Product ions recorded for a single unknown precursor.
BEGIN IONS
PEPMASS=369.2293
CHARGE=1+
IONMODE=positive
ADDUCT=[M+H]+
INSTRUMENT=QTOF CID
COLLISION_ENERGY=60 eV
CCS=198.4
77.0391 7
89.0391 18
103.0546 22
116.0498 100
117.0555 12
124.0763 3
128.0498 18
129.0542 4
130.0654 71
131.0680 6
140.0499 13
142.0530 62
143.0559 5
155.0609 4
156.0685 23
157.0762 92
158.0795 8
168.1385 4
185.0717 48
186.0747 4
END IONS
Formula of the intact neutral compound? C21H28N4O2. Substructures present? amide, tertiary amine, benzene ring, morpholine, pyrazole. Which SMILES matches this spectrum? Cn1cc(-c2cccc(C(=O)NC3CC(N4CCOCC4)C3(C)C)c2)cn1.
